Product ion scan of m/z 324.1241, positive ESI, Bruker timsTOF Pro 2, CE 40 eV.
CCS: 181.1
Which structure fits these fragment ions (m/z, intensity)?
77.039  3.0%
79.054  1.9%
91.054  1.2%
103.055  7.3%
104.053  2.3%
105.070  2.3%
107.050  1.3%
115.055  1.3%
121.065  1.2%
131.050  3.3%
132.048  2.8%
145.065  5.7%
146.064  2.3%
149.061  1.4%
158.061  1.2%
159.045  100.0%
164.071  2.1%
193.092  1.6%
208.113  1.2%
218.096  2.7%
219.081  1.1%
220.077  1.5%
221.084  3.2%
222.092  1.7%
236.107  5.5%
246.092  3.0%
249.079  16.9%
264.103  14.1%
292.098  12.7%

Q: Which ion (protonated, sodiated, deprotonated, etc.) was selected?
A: [M+H]+
Q: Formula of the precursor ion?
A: C19H18NO4+
Q: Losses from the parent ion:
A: CH4O (methanol) to 292.098
Q: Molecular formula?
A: C19H17NO4
Q: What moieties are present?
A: ester; amide; methoxy; benzene ring; furan
Q: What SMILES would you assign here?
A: COC(=O)c1ccc(C)c(NC(=O)c2oc3ccccc3c2C)c1
